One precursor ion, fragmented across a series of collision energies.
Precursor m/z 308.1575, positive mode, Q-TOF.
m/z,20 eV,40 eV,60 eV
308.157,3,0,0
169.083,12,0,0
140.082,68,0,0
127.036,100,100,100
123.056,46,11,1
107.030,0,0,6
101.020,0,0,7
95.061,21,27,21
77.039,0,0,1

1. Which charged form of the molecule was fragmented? [M+H]+
2. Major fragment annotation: 169.083 C10H11F2+; 140.082 C6H10N3O+; 127.036 C7H5F2+; 123.056 C6H7N2O+; 95.061 C5H7N2+
3. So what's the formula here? C16H19F2N3O
4. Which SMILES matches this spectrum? CCCC(NC(=O)Cc1cc(C)[nH]n1)c1ccc(F)cc1F
5. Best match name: N-[1-(2,4-difluorophenyl)butyl]-2-(5-methyl-1H-pyrazol-3-yl)acetamide
